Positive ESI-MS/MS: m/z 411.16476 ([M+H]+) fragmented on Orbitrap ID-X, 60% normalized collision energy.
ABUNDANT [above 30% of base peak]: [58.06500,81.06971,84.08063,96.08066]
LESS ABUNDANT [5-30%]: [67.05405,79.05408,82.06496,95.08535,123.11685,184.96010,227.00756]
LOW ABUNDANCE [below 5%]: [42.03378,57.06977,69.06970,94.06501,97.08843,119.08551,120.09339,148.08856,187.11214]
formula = C20H31BrN2O2
smiles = CC(C)c1ccc(OCC(=O)NC2CC(C)(C)NC(C)(C)C2)c(Br)c1
